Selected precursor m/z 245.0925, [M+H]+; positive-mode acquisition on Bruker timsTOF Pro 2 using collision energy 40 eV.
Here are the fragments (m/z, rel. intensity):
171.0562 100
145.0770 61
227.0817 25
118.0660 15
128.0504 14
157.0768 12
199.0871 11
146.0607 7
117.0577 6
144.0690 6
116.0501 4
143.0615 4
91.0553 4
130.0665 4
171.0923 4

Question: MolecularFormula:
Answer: C13H12N2O3
Question: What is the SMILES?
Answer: O=C(O)CCC(=O)Nc1cnc2ccccc2c1
